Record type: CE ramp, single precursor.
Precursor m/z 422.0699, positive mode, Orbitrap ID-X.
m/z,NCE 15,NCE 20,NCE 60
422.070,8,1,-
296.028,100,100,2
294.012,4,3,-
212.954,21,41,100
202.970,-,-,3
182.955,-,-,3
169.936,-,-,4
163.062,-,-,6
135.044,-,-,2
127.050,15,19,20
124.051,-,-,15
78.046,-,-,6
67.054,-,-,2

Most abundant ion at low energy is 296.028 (C13H15BrNO2+); at high energy it is 212.954 (C8H6BrO2+).
ADDUCT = [M+H]+
FRAGMENTS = 296.028 C13H15BrNO2+, 212.954 C8H6BrO2+, 127.050 C5H7N2O2+
FORMULA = C18H20BrN3O4
SMILES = COc1cnc(OC2CCN(C(=O)c3cc(OC)ccc3Br)CC2)nc1
NAME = 2-{[1-(2-bromo-5-methoxybenzoyl)piperidin-4-yl]oxy}-5-methoxypyrimidine
